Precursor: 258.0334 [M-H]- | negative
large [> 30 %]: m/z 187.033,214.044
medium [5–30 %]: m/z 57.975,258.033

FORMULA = C12H9N3O2S
FRAGMENTS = 214.044 C11H8N3S-
GROUPS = benzene ring; imidazole; thiazole
SMILES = O=C([O-])C[n+]1c(-c2cscn2)[nH]c2ccccc21
INSTRUMENT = Orbitrap ID-X
COLLISION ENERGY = 15% (normalized)
